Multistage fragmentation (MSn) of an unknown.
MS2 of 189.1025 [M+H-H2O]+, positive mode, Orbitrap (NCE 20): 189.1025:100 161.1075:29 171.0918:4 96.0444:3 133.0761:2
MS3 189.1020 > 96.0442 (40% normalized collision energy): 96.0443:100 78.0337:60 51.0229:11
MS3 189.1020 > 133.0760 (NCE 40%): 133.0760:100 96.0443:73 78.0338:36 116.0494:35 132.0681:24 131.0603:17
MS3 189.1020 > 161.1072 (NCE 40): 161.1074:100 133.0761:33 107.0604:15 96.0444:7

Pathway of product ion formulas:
C11H13N2O+ -(C6H7N)-> C5H6NO+
C11H13N2O+ -(C3H4O)-> C8H9N2+
C11H13N2O+ -(CO)-> C10H13N2+
Question: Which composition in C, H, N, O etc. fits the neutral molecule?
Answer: C11H14N2O2
Question: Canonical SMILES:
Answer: O=C(O)C1CCCN(c2ccccn2)C1
